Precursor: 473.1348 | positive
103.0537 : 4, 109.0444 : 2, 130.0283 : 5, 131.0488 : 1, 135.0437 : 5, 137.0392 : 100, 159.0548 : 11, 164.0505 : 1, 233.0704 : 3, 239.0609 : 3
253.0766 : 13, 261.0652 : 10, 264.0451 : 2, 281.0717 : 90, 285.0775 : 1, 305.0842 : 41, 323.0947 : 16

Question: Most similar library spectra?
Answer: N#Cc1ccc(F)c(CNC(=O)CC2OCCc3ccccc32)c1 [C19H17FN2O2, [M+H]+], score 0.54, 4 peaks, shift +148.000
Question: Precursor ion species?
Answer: [M+H]+
Question: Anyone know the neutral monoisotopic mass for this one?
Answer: 472.1271
Question: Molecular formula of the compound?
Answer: C22H16F4N6O2
Question: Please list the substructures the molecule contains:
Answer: amide, benzene ring, trifluoromethyl, aryl fluoride
Question: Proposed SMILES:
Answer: O=C(c1cc(Cc2n[nH]c(=O)c3ccccc23)ccc1F)N1CCn2nc(C(F)(F)F)nc2C1
Question: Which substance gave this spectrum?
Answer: Fluzoparib
Question: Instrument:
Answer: Orbitrap ID-X
Question: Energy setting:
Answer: NCE 45%
